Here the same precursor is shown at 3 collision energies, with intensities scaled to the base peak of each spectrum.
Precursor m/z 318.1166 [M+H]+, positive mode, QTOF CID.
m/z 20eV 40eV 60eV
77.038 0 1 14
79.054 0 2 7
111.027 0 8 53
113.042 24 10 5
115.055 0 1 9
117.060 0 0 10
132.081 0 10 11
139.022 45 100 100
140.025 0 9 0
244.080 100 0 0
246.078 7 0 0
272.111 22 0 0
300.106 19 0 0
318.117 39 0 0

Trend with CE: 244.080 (C14H14NOS+) dominant early, 139.022 (C7H7OS+) dominant late.
{"fragments": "300.106 C17H18NO2S+, 272.111 C16H18NOS+, 244.080 C14H14NOS+, 139.022 C7H7OS+, 132.081 C9H10N+, 113.042 C6H9S+, 111.027 C6H7S+, 77.038 C6H5+", "formula": "C17H19NO3S", "smiles": "Cc1scc(C(=O)Nc2ccc(CC(C)C(=O)O)cc2)c1C", "name": "3-[4-(4,5-dimethylthiophene-3-amido)phenyl]-2-methylpropanoic acid"}
